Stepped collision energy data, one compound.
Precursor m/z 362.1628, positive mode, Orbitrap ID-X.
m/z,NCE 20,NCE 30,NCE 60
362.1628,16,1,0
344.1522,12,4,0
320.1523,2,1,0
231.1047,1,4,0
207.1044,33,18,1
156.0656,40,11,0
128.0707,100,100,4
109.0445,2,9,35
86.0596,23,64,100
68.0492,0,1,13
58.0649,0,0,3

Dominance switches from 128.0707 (C6H10NO2+) to 86.0596 (C4H8NO+) across the collision energy range.
adduct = [M+H]+
formula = C17H20FN5O3
smiles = CC(=O)N1CC(O)CC1C(=O)Nc1nnn(Cc2ccccc2F)c1C
